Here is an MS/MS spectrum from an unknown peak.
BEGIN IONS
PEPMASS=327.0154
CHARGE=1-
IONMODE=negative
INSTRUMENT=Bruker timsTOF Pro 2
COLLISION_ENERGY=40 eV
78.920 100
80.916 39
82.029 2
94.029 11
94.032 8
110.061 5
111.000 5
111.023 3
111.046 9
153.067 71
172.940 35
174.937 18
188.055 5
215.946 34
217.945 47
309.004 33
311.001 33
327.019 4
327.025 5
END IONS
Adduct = [M-H]-
Formula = C13H14BrFN2O2
Smiles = NC(=O)C1CCCC1NC(=O)c1ccc(Br)c(F)c1
